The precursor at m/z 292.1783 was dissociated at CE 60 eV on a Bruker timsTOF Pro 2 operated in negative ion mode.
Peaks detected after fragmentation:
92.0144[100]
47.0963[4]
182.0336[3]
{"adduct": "[M-H]-", "formula": "C14H23N5O2", "precursor_ion": "C14H22N5O2-", "smiles": "C(=O)(N1CC(OC)C(c2c[nH]nn2)C1)N(C)C1CCCC1"}
